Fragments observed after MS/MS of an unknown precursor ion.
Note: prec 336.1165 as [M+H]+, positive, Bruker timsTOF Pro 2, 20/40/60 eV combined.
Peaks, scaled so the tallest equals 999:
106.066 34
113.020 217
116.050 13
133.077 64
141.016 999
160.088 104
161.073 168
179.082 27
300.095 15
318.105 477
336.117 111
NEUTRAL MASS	335.1081
PRECURSOR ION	C16H16F2N3O3+
FRAGMENTS	318.105 C16H14F2N3O2+, 141.016 C7H3F2O+, 113.020 C6H3F2+, 106.066 C7H8N+
NEUTRAL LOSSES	H2O (water) to 318.105
FORMULA	C16H15F2N3O3
RDBE	10
GROUPS	carboxylic acid, amide, benzene ring, piperidine, pyrazole, aryl fluoride
SMILES	O=C(O)c1cn[nH]c1C1CCCCN1C(=O)c1cccc(F)c1F
